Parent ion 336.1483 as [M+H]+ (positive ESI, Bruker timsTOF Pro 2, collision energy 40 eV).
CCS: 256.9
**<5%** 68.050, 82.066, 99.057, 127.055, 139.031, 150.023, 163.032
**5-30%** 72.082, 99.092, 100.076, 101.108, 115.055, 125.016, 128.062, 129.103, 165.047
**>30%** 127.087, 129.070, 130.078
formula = C17H22ClN3O2
smiles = CCN1CCN(C(=O)NC2CC(c3ccc(Cl)cc3)C2)CC1=O
name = 4-ethyl-3-oxo-N-[(1r,3r)-3-(4-chlorophenyl)cyclobutyl]piperazine-1-carboxamide
